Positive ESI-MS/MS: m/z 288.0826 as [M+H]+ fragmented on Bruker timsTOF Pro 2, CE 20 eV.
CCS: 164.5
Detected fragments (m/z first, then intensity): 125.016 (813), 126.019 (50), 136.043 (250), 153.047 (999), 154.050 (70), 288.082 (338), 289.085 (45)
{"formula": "C13H18ClNO2S", "smiles": "N(C(C)Cc1ccc(Cl)cc1)C1CCS(=O)(=O)C1"}
